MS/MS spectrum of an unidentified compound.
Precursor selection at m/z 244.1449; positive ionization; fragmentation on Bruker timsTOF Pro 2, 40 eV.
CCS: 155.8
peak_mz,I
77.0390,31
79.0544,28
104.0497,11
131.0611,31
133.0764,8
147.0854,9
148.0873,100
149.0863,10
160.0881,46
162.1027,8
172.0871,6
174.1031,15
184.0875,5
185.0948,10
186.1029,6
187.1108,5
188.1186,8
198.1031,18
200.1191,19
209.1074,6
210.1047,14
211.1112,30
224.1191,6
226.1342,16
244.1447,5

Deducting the [M+H]+ adduct from the precursor gives 244.1449 - 1.0073 = 243.1376 Da.
For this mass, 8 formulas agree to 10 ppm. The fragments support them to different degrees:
C14H17N3O +1.9 ppm, 90%
C11H18FN3O2 -2.8 ppm, 34%
C12H22NO2P -4.9 ppm, 48%
C13H22ClNO -5.6 ppm, 27%
C7H14FN9 +8.2 ppm, 80%
Checked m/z 211.1112 again - fits C13H13N3+ under C14H17N3O, nothing fits under C7H14FN9.
Best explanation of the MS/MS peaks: C14H17N3O (+1.9 ppm, RDBE 8).
Main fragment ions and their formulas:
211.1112 C13H13N3+, loss of CH5O
200.1191 C12H14N3+, loss of C2H4O
160.0881 C9H10N3+, loss of C5H8O
148.0873 C8H10N3+, loss of C6H8O
131.0611 C8H7N2+, loss of C6H11NO
79.0544 C6H7+, loss of C8H11N3O
77.0390 C6H5+, loss of C8H13N3O
Annotated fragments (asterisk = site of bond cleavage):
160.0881 *C(*)Nc1nc(C)cc(C)c1C#N
148.0873 *Nc1nc(C)cc(C)c1C#N
131.0611 *c1nc(C)cc(C)c1C#N
The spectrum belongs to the C14H17N3O compound Cc1cc(C)c(C#N)c(NC2CC3CCC2O3)n1.
